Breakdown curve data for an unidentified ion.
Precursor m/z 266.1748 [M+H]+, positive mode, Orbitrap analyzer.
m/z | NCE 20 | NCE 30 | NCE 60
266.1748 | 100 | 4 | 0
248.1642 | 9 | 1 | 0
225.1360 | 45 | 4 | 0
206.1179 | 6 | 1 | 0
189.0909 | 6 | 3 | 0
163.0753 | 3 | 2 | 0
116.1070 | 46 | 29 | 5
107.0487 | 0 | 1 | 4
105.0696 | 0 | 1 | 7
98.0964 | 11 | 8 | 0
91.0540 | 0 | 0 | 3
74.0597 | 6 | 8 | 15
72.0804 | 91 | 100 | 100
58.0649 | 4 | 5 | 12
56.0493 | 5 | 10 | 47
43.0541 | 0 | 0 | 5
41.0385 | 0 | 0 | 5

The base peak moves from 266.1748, C15H24NO3+, at the lowest energy to 72.0804, C4H10N+, at the highest.
FRAGMENTS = 225.1360 C12H19NO3+; 116.1070 C6H14NO+; 98.0964 C6H12N+; 74.0597 C3H8NO+; 72.0804 C4H10N+; 58.0649 C3H8N+; 56.0493 C3H6N+
FORMULA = C15H23NO3
NAME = oxprenolol
SMILES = C=CCOc1ccccc1OCC(O)CNC(C)C
